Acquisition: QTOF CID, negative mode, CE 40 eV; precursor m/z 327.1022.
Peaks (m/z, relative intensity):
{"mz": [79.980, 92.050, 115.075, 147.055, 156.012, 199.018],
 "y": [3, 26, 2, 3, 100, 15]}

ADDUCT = [M-H]-
FORMULA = C14H20N2O5S
SMILES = CC(C)CC(CNC(=O)c1ccc(S(N)(=O)=O)cc1)C(=O)O
